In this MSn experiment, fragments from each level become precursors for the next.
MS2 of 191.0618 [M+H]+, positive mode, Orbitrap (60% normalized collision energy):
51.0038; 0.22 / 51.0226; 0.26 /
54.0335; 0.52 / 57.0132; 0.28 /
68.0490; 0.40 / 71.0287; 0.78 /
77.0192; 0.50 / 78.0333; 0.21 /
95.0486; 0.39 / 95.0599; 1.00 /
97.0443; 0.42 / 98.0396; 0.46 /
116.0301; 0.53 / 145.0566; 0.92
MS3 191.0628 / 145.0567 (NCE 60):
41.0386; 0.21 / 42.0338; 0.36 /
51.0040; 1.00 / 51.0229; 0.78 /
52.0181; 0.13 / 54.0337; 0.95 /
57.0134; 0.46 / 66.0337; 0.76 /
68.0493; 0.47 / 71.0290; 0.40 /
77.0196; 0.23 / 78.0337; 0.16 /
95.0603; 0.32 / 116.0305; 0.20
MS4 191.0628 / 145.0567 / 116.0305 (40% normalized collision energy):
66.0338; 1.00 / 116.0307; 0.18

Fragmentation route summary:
C7H9F2N2O2+, minus CH2O2 gives C6H7F2N2+, minus CH3N gives C5H4F2N+
Give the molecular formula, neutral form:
C7H8F2N2O2
Proposed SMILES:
Cc1cc(C(F)F)nn1CC(=O)O
